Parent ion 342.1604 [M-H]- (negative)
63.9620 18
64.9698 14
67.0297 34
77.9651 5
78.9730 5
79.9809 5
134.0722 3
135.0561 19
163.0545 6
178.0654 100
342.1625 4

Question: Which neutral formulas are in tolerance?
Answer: C14H25N5O3S (-0.4 ppm), C13H27ClFN3O4 (+0.8 ppm), C14H22F5N3O (-1.8 ppm), C14H23ClFN7 (-3.1 ppm), C13H29NO7S (+3.5 ppm); 21 CHNOPSFCl formulas within 5 ppm
Question: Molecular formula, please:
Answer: C14H25N5O3S
Question: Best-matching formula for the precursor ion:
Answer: C14H24N5O3S-
Question: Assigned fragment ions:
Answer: 178.0654 C5H12N3O2S-, 135.0561 C7H7N2O-, 67.0297 C3H3N2-
Question: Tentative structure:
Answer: CN1CCN(S(=O)(=O)NC2CC(Cn3cccn3)CC2O)CC1
Question: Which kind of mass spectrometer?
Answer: Orbitrap ID-X
Question: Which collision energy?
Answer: 45% (normalized)
